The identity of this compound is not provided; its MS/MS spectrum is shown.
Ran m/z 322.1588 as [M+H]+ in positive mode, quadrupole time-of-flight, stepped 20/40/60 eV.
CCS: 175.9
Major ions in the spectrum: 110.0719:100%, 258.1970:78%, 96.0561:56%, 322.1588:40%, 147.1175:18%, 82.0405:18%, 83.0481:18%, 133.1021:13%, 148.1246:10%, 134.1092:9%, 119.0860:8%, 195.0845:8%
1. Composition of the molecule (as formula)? C16H23N3O2S
2. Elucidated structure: n1cnc(CS(=O)(=O)c2c(C)c(C)c(C)c(C)c2C)n1CC
